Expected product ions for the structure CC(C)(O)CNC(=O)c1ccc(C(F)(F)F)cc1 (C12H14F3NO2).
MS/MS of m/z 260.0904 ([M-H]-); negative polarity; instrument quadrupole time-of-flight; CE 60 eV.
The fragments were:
105.014	4
107.030	27
113.025	5
125.022	5
145.028	100
146.026	2
155.032	2
CCS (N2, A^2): 154.8
